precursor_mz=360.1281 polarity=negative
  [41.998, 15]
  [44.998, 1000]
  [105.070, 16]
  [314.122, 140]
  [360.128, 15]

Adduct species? [M+HCOO]-
Possible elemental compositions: C16H15F2N5 (+1.1 ppm), C12H20F3NO5 (+1.7 ppm), C15H22FNO3S (-1.7 ppm), C18H21NO2S (+1.9 ppm); 17 CHNOPSFCl formulas within 5 ppm
Formula: C18H21NO2S
SMILES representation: c1csc2c1C(O)(CNC(=O)Cc1cccc(C)c1)CCC2
Instrument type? Orbitrap ID-X
Collision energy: stepped or merged NCE 15/20/60
